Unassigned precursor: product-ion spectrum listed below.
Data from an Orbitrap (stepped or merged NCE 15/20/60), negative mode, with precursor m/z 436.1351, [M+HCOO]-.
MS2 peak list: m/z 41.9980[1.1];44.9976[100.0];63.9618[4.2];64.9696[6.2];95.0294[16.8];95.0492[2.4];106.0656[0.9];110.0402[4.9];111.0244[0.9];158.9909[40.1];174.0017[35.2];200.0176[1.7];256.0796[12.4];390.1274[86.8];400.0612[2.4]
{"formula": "C19H22FN3O3S", "smiles": "N(Cc1cccnc1)C(=O)CC1CCCCN1S(=O)(=O)c1ccc(F)cc1"}
